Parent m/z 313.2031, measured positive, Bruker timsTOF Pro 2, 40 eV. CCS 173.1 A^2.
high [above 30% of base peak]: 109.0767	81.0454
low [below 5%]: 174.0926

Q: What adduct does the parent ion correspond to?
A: [M+H]+
Q: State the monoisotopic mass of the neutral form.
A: 312.1950
Q: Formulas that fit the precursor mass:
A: C18H24N4O (+2.6 ppm), C10H28N6O3S (+4.7 ppm), C15H30F2O2S (+7.6 ppm), C15H28N4OS (-8.2 ppm); 19 CHNOPSFCl formulas within 10 ppm
Q: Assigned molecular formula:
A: C18H24N4O
Q: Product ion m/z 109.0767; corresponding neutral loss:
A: C12H16N2O
Q: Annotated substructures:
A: lactam; secondary amine; benzene ring; pyrazole
Q: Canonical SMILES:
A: CCn1nccc1CNCC1CC(=O)N(C)C1c1ccccc1
